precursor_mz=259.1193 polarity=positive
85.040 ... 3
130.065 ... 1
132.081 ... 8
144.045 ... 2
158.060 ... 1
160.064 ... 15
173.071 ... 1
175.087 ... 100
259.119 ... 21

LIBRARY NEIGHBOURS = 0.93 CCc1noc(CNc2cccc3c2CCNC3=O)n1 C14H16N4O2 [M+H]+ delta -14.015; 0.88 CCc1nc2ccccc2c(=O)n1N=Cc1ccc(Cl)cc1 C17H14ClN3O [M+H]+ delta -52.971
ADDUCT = [M+H]+
CANDIDATE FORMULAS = C13H14N4O2 (+1.3 ppm), C8H17F3N4S (-2.2 ppm), C12H19ClN2O2 (-5.7 ppm), C12H18O6 (+6.5 ppm); 17 CHNOPSFCl formulas within 10 ppm
FORMULA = C13H14N4O2
FRAGMENTS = 175.087 C10H11N2O+, 160.064 C9H8N2O+, 132.081 C9H10N+
SMILES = Cc1noc(CNc2cccc3c2CCNC3=O)n1
INSTRUMENT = Bruker timsTOF Pro 2
COLLISION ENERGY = 20 eV
CCS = 161.7
